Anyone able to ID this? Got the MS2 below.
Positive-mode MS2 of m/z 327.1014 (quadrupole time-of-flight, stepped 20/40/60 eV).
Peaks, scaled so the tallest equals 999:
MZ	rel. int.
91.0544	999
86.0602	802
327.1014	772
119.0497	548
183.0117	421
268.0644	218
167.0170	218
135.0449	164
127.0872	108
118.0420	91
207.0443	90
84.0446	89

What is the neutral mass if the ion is [M+H]+? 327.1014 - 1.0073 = 326.0941 Da.
Candidate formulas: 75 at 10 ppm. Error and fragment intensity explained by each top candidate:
C12H12F2N6O3 +0.7 ppm, 94%
C14H18N2O5S +1.5 ppm, 100%
C17H15ClN4O +2.1 ppm, 83%
C16H15N4O2P +2.6 ppm, 94%
C15H11FN6O2 +4.2 ppm, 89%
Formula C14H18N2O5S matches the most product ion signal (+1.5 ppm, 7 rings plus double bonds).
Assign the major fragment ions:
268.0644 C12H14NO4S+, loss of C2H5NO
183.0117 C8H7O3S+, loss of C6H12N2O2
167.0170 C8H7O2S+, loss of C6H12N2O3
127.0872 C6H11N2O+, loss of C8H8O4S
119.0497 C8H7O+, loss of C6H12N2O4S
118.0420 C8H6O+, loss of C6H13N2O4S
91.0544 C7H7+, loss of C7H12N2O5S; benzyl/tropylium
86.0602 C4H8NO+, loss of C10H11NO4S
84.0446 C4H6NO+, loss of C10H13NO4S
This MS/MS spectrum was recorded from CNC(=O)C1CN(S(=O)(=O)c2cccc3c2OCC3)CCO1, which has the formula C14H18N2O5S.
